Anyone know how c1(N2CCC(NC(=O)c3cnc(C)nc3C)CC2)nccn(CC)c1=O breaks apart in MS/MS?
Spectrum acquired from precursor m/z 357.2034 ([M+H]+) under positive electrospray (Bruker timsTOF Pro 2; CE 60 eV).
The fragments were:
mz	intensity	Ion
69.0445	0.196	C3H5N2+
80.0496	0.447	C5H6N+
97.0396	0.480	C4H5N2O+
107.0606	0.655	C6H7N2+
108.0594	0.115
112.0510	0.132
124.0509	1.000	C5H6N3O+
125.0709	0.150	C6H9N2O+
135.0558	0.766	C7H7N2O+
150.0666	0.550	C7H8N3O+
152.0826	0.888	C7H10N3O+
178.0979	0.264	C9H12N3O+
CCS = 190.2
